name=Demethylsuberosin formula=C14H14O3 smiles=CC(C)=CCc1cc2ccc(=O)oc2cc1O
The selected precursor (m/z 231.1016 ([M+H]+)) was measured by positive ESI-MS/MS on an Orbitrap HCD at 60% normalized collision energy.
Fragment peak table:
[68.9969,0.51] / [79.0540,0.12] / [91.0540,1.00] "C7H7+" / [95.0489,0.16] / [103.0540,0.43] "C8H7+" / [107.0490,0.13] / [119.0490,0.68] "C8H7O+" / [128.0620,0.11] / [147.0441,0.54] "C9H7O2+" / [148.0518,0.18] "C9H8O2+" / [175.0392,0.74] "C10H7O3+" / [176.0471,0.21] "C10H8O3+"
